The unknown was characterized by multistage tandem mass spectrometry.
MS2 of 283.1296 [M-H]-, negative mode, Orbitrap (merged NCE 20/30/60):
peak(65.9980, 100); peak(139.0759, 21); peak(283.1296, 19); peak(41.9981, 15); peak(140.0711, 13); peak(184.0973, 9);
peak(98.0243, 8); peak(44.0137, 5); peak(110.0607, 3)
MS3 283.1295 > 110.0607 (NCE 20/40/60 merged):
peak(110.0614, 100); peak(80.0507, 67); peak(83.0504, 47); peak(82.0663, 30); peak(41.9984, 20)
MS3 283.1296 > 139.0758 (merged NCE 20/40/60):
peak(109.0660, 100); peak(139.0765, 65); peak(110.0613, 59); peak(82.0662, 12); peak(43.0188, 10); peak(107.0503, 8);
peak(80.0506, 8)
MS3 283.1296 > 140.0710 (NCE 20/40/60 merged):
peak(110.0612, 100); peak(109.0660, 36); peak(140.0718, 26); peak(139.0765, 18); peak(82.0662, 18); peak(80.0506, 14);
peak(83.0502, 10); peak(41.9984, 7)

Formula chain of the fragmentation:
C13H19N2O5- -(C7H11NO4)-> C6H8NO-
C13H19N2O5- -(C5H8N2O3)-> C8H11O2-
C13H19N2O5- -(C6H9NO3)-> C7H10NO2-
What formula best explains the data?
C13H20N2O5
Suggested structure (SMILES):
COc1cc(C(=O)NC(CCO)C2CCOCC2)on1
